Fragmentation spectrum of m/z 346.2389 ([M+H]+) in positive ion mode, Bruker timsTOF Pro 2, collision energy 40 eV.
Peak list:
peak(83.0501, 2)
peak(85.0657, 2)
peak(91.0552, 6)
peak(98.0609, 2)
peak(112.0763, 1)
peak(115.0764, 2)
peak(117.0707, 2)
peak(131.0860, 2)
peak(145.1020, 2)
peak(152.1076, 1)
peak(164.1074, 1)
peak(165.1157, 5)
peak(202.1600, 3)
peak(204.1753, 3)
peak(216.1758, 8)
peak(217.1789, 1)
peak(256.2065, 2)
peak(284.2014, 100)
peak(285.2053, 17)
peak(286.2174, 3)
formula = C21H31NO3
smiles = COC1(C(=O)N2CCCC(CCCc3ccccc3)C2)CCOCC1
